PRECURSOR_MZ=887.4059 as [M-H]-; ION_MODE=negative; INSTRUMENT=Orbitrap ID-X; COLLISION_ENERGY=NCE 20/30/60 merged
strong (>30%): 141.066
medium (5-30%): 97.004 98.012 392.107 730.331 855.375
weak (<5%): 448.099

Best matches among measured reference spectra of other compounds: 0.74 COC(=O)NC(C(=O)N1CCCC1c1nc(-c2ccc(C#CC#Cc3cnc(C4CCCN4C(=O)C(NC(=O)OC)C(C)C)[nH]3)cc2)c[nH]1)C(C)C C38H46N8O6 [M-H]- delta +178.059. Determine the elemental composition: C49H54F2N8O6. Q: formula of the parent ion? C49H53F2N8O6-. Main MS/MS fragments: 141.066 C6H9N2O2-. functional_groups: amide; methoxy; carbamate; benzene ring; piperidine; pyrrolidine; imidazole. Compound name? Ledipasvir. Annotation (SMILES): COC(=O)NC(C(=O)N1CC2(CC2)CC1c1ncc(-c2ccc3c(c2)C(F)(F)c2cc(-c4ccc5nc(C6C7CCC(C7)N6C(=O)C(NC(=O)OC)C(C)C)[nH]c5c4)ccc2-3)[nH]1)C(C)C.
